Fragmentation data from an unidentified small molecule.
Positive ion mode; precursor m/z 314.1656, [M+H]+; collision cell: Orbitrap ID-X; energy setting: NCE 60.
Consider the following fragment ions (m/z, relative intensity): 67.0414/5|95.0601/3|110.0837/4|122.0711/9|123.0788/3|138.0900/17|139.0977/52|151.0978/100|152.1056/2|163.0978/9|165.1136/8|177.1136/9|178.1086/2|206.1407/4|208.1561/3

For [M+H]+ the neutral molecule weighs 314.1656 - 1.0073 = 313.1583.
Taking C13H23N5O2S from the 15 candidates at 5 ppm (+3.4 ppm error, RDBE 5).
Proposed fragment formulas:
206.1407 C10H16N5+, loss of C3H8O2S
177.1136 C9H13N4+, loss of C4H11NO2S
165.1136 C8H13N4+, loss of C5H11NO2S
163.0978 C8H11N4+, loss of C5H13NO2S
151.0978 C7H11N4+, loss of C6H13NO2S
139.0977 C6H11N4+, loss of C7H13NO2S
138.0900 C6H10N4+, loss of C7H14NO2S
122.0711 C6H8N3+, loss of C7H16N2O2S
67.0414 C4H5N+, loss of C9H19N4O2S
Hence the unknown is CCCS(=O)(=O)N1CCN(c2cc(N(C)C)cnn2)CC1, corresponding to C13H23N5O2S.
